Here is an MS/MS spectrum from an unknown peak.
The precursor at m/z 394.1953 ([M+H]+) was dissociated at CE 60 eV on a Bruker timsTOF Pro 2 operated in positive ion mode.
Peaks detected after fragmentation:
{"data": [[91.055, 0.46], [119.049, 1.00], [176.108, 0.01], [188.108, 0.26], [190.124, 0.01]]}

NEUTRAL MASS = 393.1875
PRECURSOR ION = C23H28N3OS+
FRAGMENTS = 188.108 C12H14NO+, 119.049 C8H7O+, 91.055 C7H7+
FORMULA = C23H27N3OS
RDBE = 12
GROUPS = amide; tertiary amine; benzene ring; thiazole
SMILES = Cc1cccc(C(=O)N2CCCN(C(C)Cc3nc4ccccc4s3)CC2)c1
NAME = 2-{2-[4-(3-methylbenzoyl)-1,4-diazepan-1-yl]propyl}-1,3-benzothiazole
